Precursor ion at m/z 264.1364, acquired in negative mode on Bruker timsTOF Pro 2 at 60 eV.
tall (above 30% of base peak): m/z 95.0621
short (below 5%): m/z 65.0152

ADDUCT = [M-H]-
NEUTRAL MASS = 265.1426
FORMULA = C13H19N3O3
FRAGMENTS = 95.0621 C5H7N2-
GROUPS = carboxylic acid; amide; pyrazole
SMILES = Cc1cc(C)n(CCCNC(=O)C2CC2C(=O)O)n1
NAME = 2-{[3-(3,5-dimethyl-1H-pyrazol-1-yl)propyl]carbamoyl}cyclopropane-1-carboxylic acid
